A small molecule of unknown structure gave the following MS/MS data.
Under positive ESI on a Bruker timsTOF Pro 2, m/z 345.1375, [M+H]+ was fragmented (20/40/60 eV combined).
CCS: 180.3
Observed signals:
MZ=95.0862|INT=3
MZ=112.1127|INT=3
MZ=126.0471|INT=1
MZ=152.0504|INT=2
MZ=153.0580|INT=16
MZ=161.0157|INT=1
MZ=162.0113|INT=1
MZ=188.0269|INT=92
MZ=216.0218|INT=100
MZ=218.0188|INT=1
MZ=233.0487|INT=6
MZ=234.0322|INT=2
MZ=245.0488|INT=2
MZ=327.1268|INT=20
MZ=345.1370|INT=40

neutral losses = H2O (water) to 327.1268
formula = C19H21ClN2O2
smiles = CCC1(CO)CCCN1C(=O)c1cc(-c2ccccn2)ccc1Cl
